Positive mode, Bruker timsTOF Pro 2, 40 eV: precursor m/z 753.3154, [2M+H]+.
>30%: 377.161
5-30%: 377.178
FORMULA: C21H20N4O3
